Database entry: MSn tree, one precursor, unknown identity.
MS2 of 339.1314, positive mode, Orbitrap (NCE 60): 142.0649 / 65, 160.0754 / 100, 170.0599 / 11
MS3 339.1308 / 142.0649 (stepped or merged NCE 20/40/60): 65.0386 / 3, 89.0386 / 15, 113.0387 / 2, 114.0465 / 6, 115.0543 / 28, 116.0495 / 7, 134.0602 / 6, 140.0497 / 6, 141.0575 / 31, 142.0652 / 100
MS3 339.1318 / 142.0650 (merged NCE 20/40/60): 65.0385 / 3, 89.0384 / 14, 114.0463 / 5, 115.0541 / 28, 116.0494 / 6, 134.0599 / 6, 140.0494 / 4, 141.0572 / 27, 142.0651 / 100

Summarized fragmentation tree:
C17H18F3N2O2+, minus C7H10F3NO2 gives C10H8N+
C17H18F3N2O2+, minus C7H10F3NO2 gives C10H8N+
1. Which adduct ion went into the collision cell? [M+H]+
2. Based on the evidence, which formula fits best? C17H17F3N2O2
3. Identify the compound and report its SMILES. O=C(Cc1cccc2cccnc12)N1CCC(O)(C(F)(F)F)CC1
